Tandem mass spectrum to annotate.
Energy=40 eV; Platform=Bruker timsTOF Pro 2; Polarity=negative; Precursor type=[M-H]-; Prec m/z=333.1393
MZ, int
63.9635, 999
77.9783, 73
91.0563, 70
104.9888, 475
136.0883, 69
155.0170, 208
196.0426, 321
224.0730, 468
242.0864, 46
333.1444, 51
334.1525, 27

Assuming [M-H]-, what neutral mass results? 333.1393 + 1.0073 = 334.1466 Da.
Entry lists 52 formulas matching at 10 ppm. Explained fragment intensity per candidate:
C16H22N4O2S +0.7 ppm, 99%
C13H23FN4O3S -2.7 ppm, 99%
C10H24F2N4O4S -6.2 ppm, 89%
Equal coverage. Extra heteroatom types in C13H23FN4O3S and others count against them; C16H22N4O2S stands (+0.7 ppm, RDBE 8).
Explaining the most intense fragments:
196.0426 C9H10NO2S-, loss of C7H11N3
155.0170 C7H7O2S-, loss of C9H14N4
136.0883 C7H10N3-, loss of C9H11NO2S
91.0563 C7H7-, loss of C9H14N4O2S
77.9783 CH2O2S-, loss of C15H19N4
63.9635 O2S-, loss of C16H21N4
Structural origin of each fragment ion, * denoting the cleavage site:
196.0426 *C(C)NS(=O)(=O)Cc1ccccc1
155.0170 *S(=O)(=O)Cc1ccccc1
136.0883 *c1nnc2n1CCCCC2
91.0563 *Cc1ccccc1
Identity: 1-phenyl-N-(1-{5H,6H,7H,8H,9H-[1,2,4]triazolo[4,3-a]azepin-3-yl}ethyl)methanesulfonamide, C16H22N4O2S, structure CC(NS(=O)(=O)Cc1ccccc1)c1nnc2n1CCCCC2.
